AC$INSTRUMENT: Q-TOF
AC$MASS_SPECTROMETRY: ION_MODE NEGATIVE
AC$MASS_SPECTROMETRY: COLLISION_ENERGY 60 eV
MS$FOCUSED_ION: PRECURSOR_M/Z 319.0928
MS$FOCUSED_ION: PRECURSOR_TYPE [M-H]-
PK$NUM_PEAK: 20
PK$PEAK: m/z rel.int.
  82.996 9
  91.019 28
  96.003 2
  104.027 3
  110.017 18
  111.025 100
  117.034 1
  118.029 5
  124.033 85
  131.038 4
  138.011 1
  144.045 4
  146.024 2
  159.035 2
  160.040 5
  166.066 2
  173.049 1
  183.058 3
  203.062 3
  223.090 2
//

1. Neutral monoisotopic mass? 320.0995
2. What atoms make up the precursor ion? C16H16FN2O2S-
3. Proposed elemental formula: C16H17FN2O2S
4. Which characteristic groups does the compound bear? amide, phenol, tertiary amine, benzene ring, piperazine, thiophene, aryl fluoride
5. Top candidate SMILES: C(c1cccs1)N1CCN(C(=O)c2c(O)cccc2F)CC1
